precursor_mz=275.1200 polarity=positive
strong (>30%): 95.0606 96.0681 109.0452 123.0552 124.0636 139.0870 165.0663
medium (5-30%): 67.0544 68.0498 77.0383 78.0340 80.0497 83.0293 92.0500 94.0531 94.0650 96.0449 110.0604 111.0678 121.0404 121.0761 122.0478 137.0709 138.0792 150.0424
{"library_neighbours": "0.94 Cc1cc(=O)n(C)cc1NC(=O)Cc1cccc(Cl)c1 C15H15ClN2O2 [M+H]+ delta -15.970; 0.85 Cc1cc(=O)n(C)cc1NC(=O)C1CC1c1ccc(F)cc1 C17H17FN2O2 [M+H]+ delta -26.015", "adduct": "[M+H]+", "formula": "C15H15FN2O2", "smiles": "n1(C)cc(NC(=O)Cc2cccc(F)c2)c(C)cc1=O", "instrument": "Bruker timsTOF Pro 2", "collision_energy": "60 eV", "ccs": "163.3"}
